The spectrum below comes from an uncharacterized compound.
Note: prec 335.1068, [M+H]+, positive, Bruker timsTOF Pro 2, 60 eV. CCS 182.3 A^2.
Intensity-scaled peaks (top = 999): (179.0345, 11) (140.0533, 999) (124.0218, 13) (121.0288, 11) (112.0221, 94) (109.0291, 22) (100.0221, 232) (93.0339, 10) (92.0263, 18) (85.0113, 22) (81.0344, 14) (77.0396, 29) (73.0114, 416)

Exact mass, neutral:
334.0987
What's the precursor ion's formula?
C16H19N2O4S+
Base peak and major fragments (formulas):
140.0533 C7H10NS+, 100.0221 C4H6NS+
m/z 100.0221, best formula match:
C4H6NS+
Neutral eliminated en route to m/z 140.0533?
C9H9NO4
What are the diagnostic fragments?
77.0396 = phenyl
Elemental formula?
C16H18N2O4S
How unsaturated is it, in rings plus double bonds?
9
List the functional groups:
carboxylic acid, amide, benzene ring, thiazole
Structure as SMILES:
Cc1cnc(C(C)(C)NC(=O)c2cccc(OCC(=O)O)c2)s1
Proper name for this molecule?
2-(3-{[2-(5-methyl-1,3-thiazol-2-yl)propan-2-yl]carbamoyl}phenoxy)acetic acid
